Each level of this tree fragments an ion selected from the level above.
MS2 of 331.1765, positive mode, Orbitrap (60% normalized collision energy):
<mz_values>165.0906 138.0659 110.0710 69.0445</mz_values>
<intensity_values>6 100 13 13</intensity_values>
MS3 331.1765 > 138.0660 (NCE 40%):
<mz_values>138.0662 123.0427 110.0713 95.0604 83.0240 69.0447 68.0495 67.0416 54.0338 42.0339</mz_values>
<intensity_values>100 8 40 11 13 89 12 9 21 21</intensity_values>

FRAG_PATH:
C17H23N4O3+ -(C11H15NO2)-> C6H8N3O+
{"adduct": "[M+H]+", "formula": "C17H22N4O3", "smiles": "COc1cc2c(cc1OC)CN(C(=O)Nc1cc(C)nn1C)CC2"}
